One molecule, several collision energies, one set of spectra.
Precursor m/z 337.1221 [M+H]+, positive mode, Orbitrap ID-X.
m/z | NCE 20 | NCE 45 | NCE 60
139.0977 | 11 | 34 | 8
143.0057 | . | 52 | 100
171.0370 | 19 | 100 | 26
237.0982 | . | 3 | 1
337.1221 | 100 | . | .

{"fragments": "171.0370 C9H9ClF+; 139.0977 C6H11N4+", "formula": "C16H18ClFN4O", "smiles": "Cc1nnc(NC(=O)C(C)(C)c2ccc(Cl)cc2F)n1C1CC1"}
